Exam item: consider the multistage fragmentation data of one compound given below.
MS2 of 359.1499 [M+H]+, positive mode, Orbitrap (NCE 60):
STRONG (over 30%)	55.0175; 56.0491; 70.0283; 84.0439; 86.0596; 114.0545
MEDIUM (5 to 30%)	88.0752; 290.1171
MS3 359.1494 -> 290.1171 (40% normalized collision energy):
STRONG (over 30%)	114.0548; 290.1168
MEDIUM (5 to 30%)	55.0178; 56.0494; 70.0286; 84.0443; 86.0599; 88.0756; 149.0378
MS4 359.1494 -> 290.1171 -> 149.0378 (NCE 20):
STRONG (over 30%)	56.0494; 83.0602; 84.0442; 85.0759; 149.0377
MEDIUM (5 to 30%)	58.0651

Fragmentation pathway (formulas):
C13H23N6O4S+ -(C2H3N3)-> C11H20N3O4S+ -(C7H11NO2)-> C4H9N2O2S+
- Which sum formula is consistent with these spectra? C13H22N6O4S
- Output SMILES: O=C(CCn1cncn1)N1CCN(S(=O)(=O)N2CCOCC2)CC1
- So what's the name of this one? 4-({4-[3-(1H-1,2,4-triazol-1-yl)propanoyl]-1-piperazinyl}sulfonyl)morpholine
